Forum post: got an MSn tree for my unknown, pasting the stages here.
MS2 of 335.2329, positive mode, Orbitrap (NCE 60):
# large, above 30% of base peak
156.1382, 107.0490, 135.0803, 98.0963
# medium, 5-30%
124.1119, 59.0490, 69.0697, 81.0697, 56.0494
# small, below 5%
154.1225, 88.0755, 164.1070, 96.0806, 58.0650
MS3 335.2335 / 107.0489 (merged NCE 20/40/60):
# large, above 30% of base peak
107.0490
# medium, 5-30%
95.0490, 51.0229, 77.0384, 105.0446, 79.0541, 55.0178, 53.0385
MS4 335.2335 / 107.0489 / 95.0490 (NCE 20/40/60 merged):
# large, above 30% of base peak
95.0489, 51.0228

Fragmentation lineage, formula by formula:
C19H31N2O3+, minus C12H24N2O2 gives C7H7O+, minus C gives C6H7O+
{"adduct": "[M+H]+", "formula": "C19H30N2O3", "smiles": "CCOc1ccc(CC(=O)NCC2CCN(CCOC)CC2)cc1"}
